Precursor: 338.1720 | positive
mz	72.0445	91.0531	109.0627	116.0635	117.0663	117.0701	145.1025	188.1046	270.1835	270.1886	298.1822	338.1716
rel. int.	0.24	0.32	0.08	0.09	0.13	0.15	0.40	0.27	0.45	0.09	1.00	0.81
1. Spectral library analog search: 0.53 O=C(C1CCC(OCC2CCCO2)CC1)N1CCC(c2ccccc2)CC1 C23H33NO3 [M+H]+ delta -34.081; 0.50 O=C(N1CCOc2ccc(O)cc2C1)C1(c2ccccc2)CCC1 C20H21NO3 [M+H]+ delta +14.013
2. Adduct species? [M+Na]+
3. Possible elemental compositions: C19H25NO3 (-2.1 ppm), C14H28F3NOS (-5.0 ppm), C11H26FN3O6 (+7.0 ppm), C9H26FN7O2S (-7.9 ppm), C17H22FN5 (-10.0 ppm); 20 CHNOPSFCl formulas within 10 ppm
4. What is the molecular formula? C19H25NO3
5. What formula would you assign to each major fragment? 298.1822 C19H24NO2+, 188.1046 C10H15NNaO+, 145.1025 C11H13+
6. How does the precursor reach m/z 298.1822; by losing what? HNaO
7. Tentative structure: O=C(O)C1CCC(C(=O)N2CCC(Cc3ccccc3)C2)CC1
8. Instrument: Bruker timsTOF Pro 2
9. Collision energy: 20/40/60 eV combined
10. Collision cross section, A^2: 190.0
